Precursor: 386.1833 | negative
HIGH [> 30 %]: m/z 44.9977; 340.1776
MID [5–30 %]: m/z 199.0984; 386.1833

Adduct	[M+HCOO]-
Candidate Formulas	C18H23N5O2 (-0.2 ppm), C10H25ClFN9O (-1.1 ppm), C15H27ClF3N3 (+1.6 ppm), C15H32FNO2S2 (-2.2 ppm), C13H23F4N5O (+3.6 ppm); 15 CHNOPSFCl formulas within 5 ppm
Formula	C18H23N5O2
Fragments	340.1776 C18H22N5O2-, 199.0984 C11H11N4-
Rdbe	10
Smiles	C1c2nnc(-c3ccccc3)n2CCN1C(=O)NC1CCC(O)CC1
Name	3-phenyl-N-[(1r,4r)-4-hydroxycyclohexyl]-5H,6H,7H,8H-[1,2,4]triazolo[4,3-a]pyrazine-7-carboxamide
Instrument	Orbitrap ID-X
Collision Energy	15% (normalized)
